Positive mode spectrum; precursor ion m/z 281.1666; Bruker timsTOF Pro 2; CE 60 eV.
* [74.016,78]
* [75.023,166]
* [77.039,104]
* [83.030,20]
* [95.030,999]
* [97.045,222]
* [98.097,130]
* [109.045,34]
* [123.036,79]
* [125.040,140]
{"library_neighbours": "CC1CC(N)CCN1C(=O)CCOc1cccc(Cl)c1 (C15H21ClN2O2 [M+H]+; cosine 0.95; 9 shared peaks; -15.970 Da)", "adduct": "[M+H]+", "formula": "C15H21FN2O2", "rdbe": "6", "smiles": "CC1CC(N)CCN1C(=O)CCOc1ccc(F)cc1", "name": "1-(4-amino-2-methylpiperidin-1-yl)-3-(4-fluorophenoxy)propan-1-one"}
